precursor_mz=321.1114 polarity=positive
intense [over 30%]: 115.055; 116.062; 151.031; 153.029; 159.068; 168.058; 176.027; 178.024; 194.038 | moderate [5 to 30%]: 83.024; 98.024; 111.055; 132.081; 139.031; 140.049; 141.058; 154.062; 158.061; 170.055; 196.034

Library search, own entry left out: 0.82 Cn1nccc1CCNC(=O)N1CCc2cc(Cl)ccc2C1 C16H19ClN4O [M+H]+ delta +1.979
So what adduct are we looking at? [M+H]+
Possible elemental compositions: C15H17ClN4O2 (+0.4 ppm), C12H17F5O4 (-1.8 ppm), C9H21FN2O7S (-3.8 ppm), C14H22FO3PS (+9.4 ppm); 70 CHNOPSFCl formulas within 10 ppm
Give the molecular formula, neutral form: C15H17ClN4O2
Q: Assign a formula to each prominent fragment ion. 194.038 C10H9ClNO+; 176.027 C10H7ClN+; 168.058 C9H11ClN+; 154.062 C6H8N3O2+; 151.031 C9H8Cl+; 116.062 C9H8+; 115.055 C9H7+; 111.055 C5H7N2O+
Anyone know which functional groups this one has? urea, benzene ring, aryl chloride
Connectivity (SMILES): Cc1noc(CCNC(=O)N2CCc3c(Cl)cccc3C2)n1
MS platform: Bruker timsTOF Pro 2
Which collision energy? 40 eV
CCS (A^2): 175.6
